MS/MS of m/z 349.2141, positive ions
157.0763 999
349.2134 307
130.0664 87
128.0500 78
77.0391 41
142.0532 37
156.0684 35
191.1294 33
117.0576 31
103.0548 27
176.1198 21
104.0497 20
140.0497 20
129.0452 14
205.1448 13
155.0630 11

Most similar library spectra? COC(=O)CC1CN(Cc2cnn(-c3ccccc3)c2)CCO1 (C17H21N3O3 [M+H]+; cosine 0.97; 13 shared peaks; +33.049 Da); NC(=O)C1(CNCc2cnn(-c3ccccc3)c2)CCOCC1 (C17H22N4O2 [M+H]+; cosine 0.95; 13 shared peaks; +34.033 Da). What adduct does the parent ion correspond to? [M+H]+. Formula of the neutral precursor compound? C20H24N6. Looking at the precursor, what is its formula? C20H25N6+. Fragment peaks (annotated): 157.0763 C10H9N2+, 128.0500 C9H6N+, 77.0391 C6H5+. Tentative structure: Cc1ccc(N2CCCC(NCc3cnn(-c4ccccc4)c3)C2)nn1. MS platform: Bruker timsTOF Pro 2. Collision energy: stepped 20/40/60 eV. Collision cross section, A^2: 257.5.
